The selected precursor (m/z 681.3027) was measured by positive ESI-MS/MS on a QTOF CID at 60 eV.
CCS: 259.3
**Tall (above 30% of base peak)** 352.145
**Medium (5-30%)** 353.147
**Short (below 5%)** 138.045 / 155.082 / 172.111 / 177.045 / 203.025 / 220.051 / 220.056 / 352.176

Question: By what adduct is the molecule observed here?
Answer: [2M+Na]+
Question: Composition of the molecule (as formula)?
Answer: C18H23N3OS
Question: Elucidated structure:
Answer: Cc1cccc(C(C)(C)NC(=O)NC(c2nccs2)C2CC2)c1
